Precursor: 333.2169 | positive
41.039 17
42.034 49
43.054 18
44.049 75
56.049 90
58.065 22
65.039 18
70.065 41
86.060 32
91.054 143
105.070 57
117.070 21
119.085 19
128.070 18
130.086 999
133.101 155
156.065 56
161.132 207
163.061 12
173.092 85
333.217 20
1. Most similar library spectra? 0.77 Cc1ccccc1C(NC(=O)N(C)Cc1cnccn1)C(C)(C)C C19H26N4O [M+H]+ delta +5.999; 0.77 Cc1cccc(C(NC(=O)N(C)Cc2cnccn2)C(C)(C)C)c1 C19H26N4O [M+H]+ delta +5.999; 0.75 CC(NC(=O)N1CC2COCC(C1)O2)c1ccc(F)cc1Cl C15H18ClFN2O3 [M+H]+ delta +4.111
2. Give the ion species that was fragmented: [M+H]+
3. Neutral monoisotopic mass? 332.2100
4. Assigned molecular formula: C19H28N2O3
5. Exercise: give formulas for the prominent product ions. 161.132 C12H17+; 133.101 C10H13+; 130.086 C6H12NO2+; 91.054 C7H7+; 56.049 C3H6N+
6. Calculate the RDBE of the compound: 7
7. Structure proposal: c1(C(CC)NC(=O)N2CC3COCC(C2)O3)ccc(C(C)C)cc1
8. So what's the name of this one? N-{1-[4-(propan-2-yl)phenyl]propyl}-3,9-dioxa-7-azabicyclo[3.3.1]nonane-7-carboxamide
9. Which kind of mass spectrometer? Orbitrap ID-X, MSn scans merged into one pseudo-MS2
10. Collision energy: NCE 20/30/40/60 merged
